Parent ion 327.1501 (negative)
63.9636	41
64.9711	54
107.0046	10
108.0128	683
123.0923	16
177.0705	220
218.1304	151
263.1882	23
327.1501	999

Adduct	[M-H]-
Neutral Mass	328.1569
Formula	C14H24N4O3S
Rdbe	5
Smiles	CCNS(=O)(=O)C1CCN(C(=O)c2c(C)n[nH]c2C(C)C)C1
Instrument	Bruker timsTOF Pro 2
Collision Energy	stepped 20/40/60 eV
Ccs	176.3
